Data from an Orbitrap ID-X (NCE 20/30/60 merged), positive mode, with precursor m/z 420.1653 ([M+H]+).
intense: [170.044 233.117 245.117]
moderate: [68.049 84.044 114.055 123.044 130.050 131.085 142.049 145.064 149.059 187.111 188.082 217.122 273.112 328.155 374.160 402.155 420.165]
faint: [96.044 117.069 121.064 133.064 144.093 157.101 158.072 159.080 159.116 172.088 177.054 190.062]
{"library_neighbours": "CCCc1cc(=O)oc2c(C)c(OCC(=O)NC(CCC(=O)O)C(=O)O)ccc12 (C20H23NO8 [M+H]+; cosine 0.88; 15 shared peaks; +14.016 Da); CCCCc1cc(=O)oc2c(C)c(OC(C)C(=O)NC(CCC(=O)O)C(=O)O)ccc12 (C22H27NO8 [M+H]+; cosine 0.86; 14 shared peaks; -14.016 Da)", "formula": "C21H25NO8", "fragments": "245.117 C15H17O3+; 233.117 C14H17O3+; 170.044 C7H8NO4+", "smiles": "CCCCc1cc(=O)oc2c(C)c(OCC(=O)NC(CCC(=O)O)C(=O)O)ccc12", "name": "EiM07-16978"}
